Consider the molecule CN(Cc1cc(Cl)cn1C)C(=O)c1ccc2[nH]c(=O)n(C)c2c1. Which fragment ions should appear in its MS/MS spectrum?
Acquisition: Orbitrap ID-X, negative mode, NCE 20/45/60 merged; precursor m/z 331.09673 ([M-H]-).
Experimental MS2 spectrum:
productMz 331.09596; abundance 1000; id C16H16ClN4O2- / productMz 202.06153; abundance 674; id C10H8N3O2- / productMz 146.04796; abundance 358 / productMz 149.03502; abundance 122 / productMz 160.06362; abundance 66 / productMz 187.03818; abundance 49 / productMz 162.04282; abundance 48 / productMz 174.04280; abundance 40 / productMz 163.01433; abundance 29 / productMz 135.01942; abundance 27 / productMz 41.99809; abundance 24; id CNO-
